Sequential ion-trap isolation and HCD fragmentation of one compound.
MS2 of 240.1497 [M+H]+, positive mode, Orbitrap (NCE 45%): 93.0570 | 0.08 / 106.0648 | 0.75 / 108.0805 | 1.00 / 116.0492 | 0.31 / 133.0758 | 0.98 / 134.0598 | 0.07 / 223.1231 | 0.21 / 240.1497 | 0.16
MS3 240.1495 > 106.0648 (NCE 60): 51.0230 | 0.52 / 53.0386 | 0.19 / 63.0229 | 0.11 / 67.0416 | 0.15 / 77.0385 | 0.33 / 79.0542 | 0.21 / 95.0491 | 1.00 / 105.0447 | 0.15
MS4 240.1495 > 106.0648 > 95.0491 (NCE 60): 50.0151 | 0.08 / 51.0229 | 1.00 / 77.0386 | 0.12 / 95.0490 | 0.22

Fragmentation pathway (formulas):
C15H18N3+ -(C8H10N2)-> C7H8N+
Suggest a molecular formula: C15H17N3
Name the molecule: 1,3-Di-o-tolylguanidine
Candidate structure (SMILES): N(=C(N)Nc1ccccc1C)c1ccccc1C
